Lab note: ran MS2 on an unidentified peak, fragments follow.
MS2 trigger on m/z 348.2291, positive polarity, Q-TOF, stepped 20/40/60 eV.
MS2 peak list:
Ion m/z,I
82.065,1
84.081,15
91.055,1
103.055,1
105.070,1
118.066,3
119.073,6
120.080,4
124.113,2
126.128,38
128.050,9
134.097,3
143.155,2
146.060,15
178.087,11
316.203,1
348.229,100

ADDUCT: [M+H]+
FRAGMENTS: 146.060 C9H8NO+; 126.128 C8H16N+; 84.081 C5H10N+
DIAGNOSTIC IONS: 120.080 = phenylalanine immonium, 84.081 = tetrahydropyridinium (piperidine type)
FORMULA: C19H29N3O3
RDBE: 7
SMILES: COC(=O)NC(Cc1ccccc1)C(=O)NC1CCN(C(C)C)CC1
NAME: methyl N-(2-phenyl-1-{[1-(propan-2-yl)piperidin-4-yl]carbamoyl}ethyl)carbamate
